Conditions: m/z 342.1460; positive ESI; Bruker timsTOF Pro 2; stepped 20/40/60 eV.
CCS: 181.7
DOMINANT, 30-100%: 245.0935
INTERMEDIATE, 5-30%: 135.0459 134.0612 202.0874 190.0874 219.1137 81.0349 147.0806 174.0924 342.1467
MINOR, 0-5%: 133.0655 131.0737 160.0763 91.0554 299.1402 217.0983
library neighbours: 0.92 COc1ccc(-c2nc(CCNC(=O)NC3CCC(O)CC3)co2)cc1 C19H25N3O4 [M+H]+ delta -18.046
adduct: [M+H]+
candidate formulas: C18H19N3O4 (+3.4 ppm), C12H20N7O3P (+6.4 ppm), C15H23N3O4S (-6.5 ppm); 55 CHNOPSFCl formulas within 10 ppm
formula: C18H19N3O4
precursor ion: C18H20N3O4+
fragments: 245.0935 C13H13N2O3+; 219.1137 C12H15N2O2+; 202.0874 C12H12NO2+; 190.0874 C11H12NO2+; 134.0612 C8H8NO+
name: 1-[(furan-2-yl)methyl]-3-{2-[2-(4-methoxyphenyl)-1,3-oxazol-4-yl]ethyl}urea
smiles: COc1ccc(-c2nc(CCNC(=O)NCc3ccco3)co2)cc1
